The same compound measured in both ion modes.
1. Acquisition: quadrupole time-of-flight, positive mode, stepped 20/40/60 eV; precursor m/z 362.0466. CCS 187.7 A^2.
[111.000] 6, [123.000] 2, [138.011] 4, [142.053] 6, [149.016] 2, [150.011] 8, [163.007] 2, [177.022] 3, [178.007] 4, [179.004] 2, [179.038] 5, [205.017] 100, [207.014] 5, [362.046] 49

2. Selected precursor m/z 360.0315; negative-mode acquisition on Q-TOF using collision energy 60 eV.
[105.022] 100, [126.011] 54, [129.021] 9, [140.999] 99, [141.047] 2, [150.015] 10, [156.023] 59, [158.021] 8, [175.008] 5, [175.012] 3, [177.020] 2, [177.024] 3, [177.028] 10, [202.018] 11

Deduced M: 361.0393 from 362.0466 as [M+H]+, 361.0388 from 360.0315 as [M-H]-.
FORMULA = C17H13Cl2N3O2
FRAGMENTS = from the [M-H]- precursor, 202.018 C10H5ClN3-, 175.008 C9H4ClN2-, 156.023 C7H7ClNO-, 126.011 C6H5ClN-
SMILES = COc1ccc(Cl)c(NC(=O)c2cnn(-c3cccc(Cl)c3)c2)c1
